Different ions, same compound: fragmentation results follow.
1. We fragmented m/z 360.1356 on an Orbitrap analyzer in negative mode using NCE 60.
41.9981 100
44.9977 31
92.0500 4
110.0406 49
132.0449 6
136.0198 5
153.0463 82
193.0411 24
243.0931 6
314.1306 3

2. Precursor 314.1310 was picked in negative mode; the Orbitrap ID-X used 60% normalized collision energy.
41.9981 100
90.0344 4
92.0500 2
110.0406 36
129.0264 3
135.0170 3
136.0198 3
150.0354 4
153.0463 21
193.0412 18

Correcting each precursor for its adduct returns 315.1374 from 360.1356 as [M+HCOO]-, 315.1383 from 314.1310 as [M-H]-.
1. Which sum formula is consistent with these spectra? C17H18FN3O2
2. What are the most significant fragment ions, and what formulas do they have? from the [M+HCOO]- precursor, 314.1306 C17H17FN3O2-; 132.0449 C8H6NO-; 110.0406 C6H5FN-; 92.0500 C6H6N-; 41.9981 CNO-
3. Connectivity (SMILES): C(=O)(CN(CC)c1ccccc1)Nc1ccc(F)c(C(N)=O)c1
